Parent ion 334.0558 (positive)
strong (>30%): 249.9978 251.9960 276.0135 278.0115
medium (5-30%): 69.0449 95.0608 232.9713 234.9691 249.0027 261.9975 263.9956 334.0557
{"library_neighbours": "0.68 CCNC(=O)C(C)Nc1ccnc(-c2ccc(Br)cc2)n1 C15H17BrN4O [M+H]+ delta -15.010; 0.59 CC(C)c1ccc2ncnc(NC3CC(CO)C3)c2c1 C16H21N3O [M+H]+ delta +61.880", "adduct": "[M+H]+", "formula": "C15H16BrN3O", "smiles": "OCC1CC(Nc2ccnc(-c3ccc(Br)cc3)n2)C1", "instrument": "Bruker timsTOF Pro 2", "collision_energy": "40 eV", "ccs": "174.3"}
